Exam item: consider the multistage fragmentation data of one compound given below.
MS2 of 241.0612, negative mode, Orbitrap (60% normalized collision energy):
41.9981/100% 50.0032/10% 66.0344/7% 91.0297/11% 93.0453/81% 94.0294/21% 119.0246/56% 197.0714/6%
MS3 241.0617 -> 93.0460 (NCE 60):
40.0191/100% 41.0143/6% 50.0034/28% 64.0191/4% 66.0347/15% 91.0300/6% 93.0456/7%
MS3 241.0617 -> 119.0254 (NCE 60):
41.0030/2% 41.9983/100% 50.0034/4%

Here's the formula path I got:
C13H9N2O3- -(C8H4O3)-> C5H5N2-
C13H9N2O3- -(C7H6O2)-> C6H3N2O-
ADDUCT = [M-H]-
FORMULA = C13H10N2O3
SMILES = O=C(O)c1ccccc1C(=O)Nc1ccccn1
